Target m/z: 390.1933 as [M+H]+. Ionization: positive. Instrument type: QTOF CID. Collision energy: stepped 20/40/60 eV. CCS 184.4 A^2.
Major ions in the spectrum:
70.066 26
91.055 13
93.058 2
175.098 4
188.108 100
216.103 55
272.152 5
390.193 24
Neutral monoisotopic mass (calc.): 389.1852. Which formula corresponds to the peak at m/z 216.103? C13H14NO2+. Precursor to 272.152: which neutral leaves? C8H6O. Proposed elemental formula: C22H23N5O2. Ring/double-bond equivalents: 14. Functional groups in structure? amide; benzene ring; pyridine; pyrrolidine; pyrazole. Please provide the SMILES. O=C(Nc1cnn(Cc2ccncc2)c1)C1CCCN1C(=O)Cc1ccccc1.
